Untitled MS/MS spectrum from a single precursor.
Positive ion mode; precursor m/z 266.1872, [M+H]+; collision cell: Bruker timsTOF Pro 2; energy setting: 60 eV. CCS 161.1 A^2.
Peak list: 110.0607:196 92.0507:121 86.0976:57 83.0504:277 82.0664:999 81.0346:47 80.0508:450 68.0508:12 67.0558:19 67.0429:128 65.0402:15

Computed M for [M+H]+: 266.1872 - 1.0073 = 265.1799
Searched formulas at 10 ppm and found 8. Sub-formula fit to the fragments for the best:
C7H23N9S +0.8 ppm, 63%
C14H23N3O2 +3.4 ppm, 100%
C7H20FN9O +9.2 ppm, 89%
Result: C14H23N3O2 explains the most MS/MS signal at +3.4 ppm, RDBE 5.
Annotated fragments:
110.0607 C6H8NO+, loss of C8H16N2O
83.0504 C5H7O+, loss of C9H17N3O
82.0664 C5H8N+, loss of C9H16N2O2
80.0508 C5H6N+, loss of C9H18N2O2
67.0429 C4H5N+, loss of C10H19N2O2
Q: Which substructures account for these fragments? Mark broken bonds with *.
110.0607 *NCC(*)c1ccco1
83.0504 *C(*)c1ccco1
82.0664 *N1CCCCC1
Assigned: 3-ethyl-1-[2-(furan-2-yl)-2-(piperidin-1-yl)ethyl]urea / C14H23N3O2 / CCNC(=O)NCC(c1ccco1)N1CCCCC1
